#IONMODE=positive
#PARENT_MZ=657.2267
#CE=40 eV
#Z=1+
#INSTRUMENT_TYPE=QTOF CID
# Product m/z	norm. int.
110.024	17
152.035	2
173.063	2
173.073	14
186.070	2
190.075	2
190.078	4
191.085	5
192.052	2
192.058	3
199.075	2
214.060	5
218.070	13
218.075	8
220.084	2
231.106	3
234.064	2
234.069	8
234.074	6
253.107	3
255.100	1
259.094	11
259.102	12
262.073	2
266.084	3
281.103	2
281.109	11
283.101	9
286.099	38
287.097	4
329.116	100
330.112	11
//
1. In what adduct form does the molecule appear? [2M+H]+
2. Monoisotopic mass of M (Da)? 328.1084
3. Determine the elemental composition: C15H13FN6O2
4. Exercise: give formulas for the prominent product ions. 329.116 C15H14FN6O2+; 110.024 C5H4NO2+
5. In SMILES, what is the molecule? c1c(NC(=O)c2cc(C)on2)ccc(F)c1-n1nnnc1C1CC1
